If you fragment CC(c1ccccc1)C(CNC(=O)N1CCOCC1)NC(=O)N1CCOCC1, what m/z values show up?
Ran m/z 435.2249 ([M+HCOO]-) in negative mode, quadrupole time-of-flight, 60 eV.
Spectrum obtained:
strong (>30%): 196.073 [C8H10N3O3-]
medium (5-30%): 83.024 [C3H3N2O-] 86.061 [C4H8NO-] 129.064 172.075 [C11H10NO-] 187.089 [C11H11N2O-]
weak (<5%): 112.040 [C5H6NO2-]
CCS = 204.7
